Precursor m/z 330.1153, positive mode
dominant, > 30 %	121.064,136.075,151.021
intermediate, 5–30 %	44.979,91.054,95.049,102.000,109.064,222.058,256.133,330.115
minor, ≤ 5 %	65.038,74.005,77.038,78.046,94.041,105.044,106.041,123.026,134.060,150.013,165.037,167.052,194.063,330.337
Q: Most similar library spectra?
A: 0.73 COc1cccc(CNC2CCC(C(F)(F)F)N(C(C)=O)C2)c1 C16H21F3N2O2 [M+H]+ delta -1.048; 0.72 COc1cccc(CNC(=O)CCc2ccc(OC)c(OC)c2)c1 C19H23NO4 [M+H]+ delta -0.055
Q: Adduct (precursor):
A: [M+H]+
Q: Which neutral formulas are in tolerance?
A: C11H13F6N5 (+1.5 ppm), C18H19NO3S (-1.6 ppm), C11H16FN7O2S (+3.0 ppm); 28 CHNOPSFCl formulas within 5 ppm
Q: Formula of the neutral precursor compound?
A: C18H19NO3S
Q: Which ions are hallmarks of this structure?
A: 91.054 = benzyl/tropylium
Q: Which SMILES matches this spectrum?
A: COc1ccc(C2SCC(=O)N2Cc2cccc(OC)c2)cc1
Q: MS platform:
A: Orbitrap ID-X
Q: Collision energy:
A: merged NCE 15/20/30/60
